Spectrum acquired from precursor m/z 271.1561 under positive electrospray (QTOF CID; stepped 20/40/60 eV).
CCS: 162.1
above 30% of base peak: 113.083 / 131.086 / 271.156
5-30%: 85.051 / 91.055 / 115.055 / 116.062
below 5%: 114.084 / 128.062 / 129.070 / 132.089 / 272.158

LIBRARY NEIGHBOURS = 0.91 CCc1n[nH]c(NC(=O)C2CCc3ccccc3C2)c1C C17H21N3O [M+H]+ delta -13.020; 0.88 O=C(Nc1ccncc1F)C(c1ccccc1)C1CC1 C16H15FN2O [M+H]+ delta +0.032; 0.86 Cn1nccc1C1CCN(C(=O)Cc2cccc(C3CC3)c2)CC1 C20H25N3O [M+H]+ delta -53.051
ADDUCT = [M+H]+
FORMULA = C15H18N4O
DIAGNOSTIC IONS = 91.055 = benzyl/tropylium
SMILES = CCn1cnnc1NC(=O)Cc1ccc2c(c1)CCC2
